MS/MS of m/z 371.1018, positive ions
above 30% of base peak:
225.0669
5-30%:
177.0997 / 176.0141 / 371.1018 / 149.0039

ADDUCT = [M+Na]+
NEUTRAL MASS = 348.1119
CANDIDATE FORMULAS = C8H19F3N8S2 (-0.1 ppm), C15H19F3N2O2S (+1.9 ppm), C9H21FN4O7S (+3.1 ppm); 46 CHNOPSFCl formulas within 5 ppm
FORMULA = C15H19F3N2O2S
GROUPS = amide; benzene ring; trifluoromethyl
SMILES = c1(S(=O)(=NCC(=O)N2CCCCCC2)C(F)(F)F)ccccc1
INSTRUMENT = Orbitrap ID-X
COLLISION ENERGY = NCE 30%
